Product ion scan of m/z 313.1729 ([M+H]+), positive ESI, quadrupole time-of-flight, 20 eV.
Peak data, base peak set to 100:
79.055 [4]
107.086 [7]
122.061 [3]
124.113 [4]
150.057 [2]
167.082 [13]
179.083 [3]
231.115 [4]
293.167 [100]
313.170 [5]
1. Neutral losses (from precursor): FH (hydrogen fluoride) to 293.167
2. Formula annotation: C16H22F2N2O2
3. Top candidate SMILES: C(CNC(=O)c1onc2c1CCCC2)C1CCC(F)(F)CC1
